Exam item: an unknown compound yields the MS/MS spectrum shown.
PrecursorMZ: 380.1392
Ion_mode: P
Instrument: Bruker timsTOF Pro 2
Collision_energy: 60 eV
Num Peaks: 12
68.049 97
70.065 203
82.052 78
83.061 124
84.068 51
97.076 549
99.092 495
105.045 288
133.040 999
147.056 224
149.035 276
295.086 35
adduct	[M+H]+
formula	C16H21N5O4S
smiles	O=C(CN1CCN(S(=O)(=O)c2ccc3[nH]c(=O)[nH]c3c2)CC1)NC1CC1
